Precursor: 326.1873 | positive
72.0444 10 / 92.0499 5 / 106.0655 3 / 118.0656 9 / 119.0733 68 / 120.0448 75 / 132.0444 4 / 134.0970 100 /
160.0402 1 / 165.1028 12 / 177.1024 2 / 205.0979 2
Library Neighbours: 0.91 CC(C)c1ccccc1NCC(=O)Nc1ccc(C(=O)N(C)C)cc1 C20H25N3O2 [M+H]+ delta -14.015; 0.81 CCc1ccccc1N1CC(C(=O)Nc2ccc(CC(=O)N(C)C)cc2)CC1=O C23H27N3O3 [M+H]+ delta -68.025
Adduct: [M+H]+
Formula: C19H23N3O2
Fragments: 165.1028 C9H13N2O+; 134.0970 C9H12N+; 132.0444 C8H6NO+; 120.0448 C7H6NO+; 119.0733 C8H9N+; 118.0656 C8H8N+; 92.0499 C6H6N+; 72.0444 C3H6NO+
Smiles: c1(NCC(=O)Nc2ccc(C(=O)N(C)C)cc2)ccccc1CC
Name: 4-{2-[(2-ethylphenyl)amino]acetamido}-N,N-dimethylbenzamide
Instrument: Bruker timsTOF Pro 2
Collision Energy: 40 eV
Ccs: 191.0
